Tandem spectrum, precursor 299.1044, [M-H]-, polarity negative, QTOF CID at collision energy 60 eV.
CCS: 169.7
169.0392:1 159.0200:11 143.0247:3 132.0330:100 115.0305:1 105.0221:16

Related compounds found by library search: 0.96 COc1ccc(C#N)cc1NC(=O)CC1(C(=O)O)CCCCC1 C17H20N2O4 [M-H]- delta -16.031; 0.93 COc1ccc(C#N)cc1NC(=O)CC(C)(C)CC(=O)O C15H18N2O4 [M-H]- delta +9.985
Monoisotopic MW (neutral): 300.1110
Elemental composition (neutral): C16H16N2O4
Top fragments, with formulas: 159.0200 C8H3N2O2-; 132.0330 C7H4N2O-; 105.0221 C6H3NO-
What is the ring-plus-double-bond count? 10
Which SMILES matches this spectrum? COc1ccc(C#N)cc1NC(=O)C1CC=CCC1C(=O)O
